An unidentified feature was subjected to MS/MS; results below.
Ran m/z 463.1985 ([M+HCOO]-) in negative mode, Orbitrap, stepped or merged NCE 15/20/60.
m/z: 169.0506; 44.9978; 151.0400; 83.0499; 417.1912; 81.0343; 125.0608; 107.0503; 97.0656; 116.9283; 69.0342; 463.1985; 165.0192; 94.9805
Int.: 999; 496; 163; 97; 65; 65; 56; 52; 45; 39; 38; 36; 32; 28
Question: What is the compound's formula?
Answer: C23H30O7
Question: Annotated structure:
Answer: CC(O)C(=O)C=CC=CC(=O)OC1C=C2COC(=O)C2(O)C2(C)CCCC(C)(C)C12
Question: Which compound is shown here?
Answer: (E,E)-6-carbonyl-7-hydroxy-2,4-octadienoic acid 6-strobilactone-B ester
